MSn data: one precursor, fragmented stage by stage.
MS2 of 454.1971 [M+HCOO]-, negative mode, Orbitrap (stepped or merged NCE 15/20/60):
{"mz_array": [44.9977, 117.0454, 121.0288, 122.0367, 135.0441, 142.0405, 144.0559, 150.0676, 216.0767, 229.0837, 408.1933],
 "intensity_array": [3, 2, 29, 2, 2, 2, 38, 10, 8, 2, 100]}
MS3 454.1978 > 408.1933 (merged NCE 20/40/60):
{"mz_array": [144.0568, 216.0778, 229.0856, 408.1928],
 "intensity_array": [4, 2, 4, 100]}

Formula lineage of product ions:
C24H28N3O6- -(CH2O2)-> C23H26N3O4-
1. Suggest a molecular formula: C23H27N3O4
2. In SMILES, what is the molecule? CCOC(=O)c1nc(NCCc2ccc(OCC)c(OCC)c2)c2ccccc2n1
